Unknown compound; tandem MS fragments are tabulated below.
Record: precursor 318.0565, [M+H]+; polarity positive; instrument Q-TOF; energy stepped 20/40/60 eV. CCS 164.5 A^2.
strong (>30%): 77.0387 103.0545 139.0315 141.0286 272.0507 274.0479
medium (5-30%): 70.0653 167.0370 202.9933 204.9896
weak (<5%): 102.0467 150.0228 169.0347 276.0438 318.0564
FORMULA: C13H16ClNO4S
SMILES: Cc1cc(S(=O)(=O)N2CCCC2C(=O)O)c(C)cc1Cl
